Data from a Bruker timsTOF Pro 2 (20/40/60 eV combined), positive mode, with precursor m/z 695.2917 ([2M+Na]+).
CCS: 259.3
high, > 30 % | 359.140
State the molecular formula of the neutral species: C17H24N2O3S
